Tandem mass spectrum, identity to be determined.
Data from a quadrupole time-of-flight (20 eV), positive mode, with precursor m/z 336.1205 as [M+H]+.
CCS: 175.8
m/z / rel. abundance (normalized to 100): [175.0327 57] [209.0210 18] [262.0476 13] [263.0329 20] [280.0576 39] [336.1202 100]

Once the [M+H]+ adduct is accounted for, M = 336.1205 - 1.0073 = 335.1132 Da.
Formula: C16H21N3OS2, +1.8 ppm, RDBE 8 (one of 66 candidates at 10 ppm).
Fragment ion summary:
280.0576 C12H14N3OS2+, loss of butene (C4H8)
263.0329 C12H11N2OS2+, loss of C4H11N
262.0476 C12H12N3S2+, loss of C4H10O
209.0210 C9H9N2S2+, loss of C7H13NO
175.0327 C9H7N2S+, loss of C7H15NOS
Output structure CC(C)(C)NC(=O)CCSCc1csc(-c2ccccn2)n1, formula C16H21N3OS2.
